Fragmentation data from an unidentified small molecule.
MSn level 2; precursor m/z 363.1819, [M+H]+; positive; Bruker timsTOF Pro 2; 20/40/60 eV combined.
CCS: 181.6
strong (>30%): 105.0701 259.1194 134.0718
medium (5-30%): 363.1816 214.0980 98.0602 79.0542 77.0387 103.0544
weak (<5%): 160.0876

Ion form [M+H]+; neutral M computed as 363.1819 - 1.0073 = 362.1746.
Candidate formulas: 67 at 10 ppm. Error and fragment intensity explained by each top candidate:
C14H22N10S -0.9 ppm, 100%
C21H22N4O2 +1.0 ppm, 100%
C16H25F3N4S -1.6 ppm, 100%
C11H20F2N10O2 +2.1 ppm, 100%
C16H23ClN8 +3.3 ppm, 100%
C21H22N4O2 and C14H22N10S explain the fragments about equally well. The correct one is C21H22N4O2 (+1.0 ppm, RDBE 13).
Can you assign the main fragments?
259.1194 C13H15N4O2+, loss of C8H8
214.0980 C12H12N3O+, loss of C9H11NO
134.0718 C7H8N3+, loss of C14H15NO2
105.0701 C8H9+, loss of C13H14N4O2
98.0602 C5H8NO+, loss of C16H15N3O
79.0542 C6H7+, loss of C15H16N4O2
77.0387 C6H5+, loss of C15H18N4O2; phenyl
Here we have (2R)-6-oxo-N-[1-(1-phenylethyl)-1H-1,3-benzodiazol-2-yl]piperidine-2-carboxamide, C21H22N4O2, whose SMILES is CC(c1ccccc1)n1c(NC(=O)C2CCCC(=O)N2)nc2ccccc21.
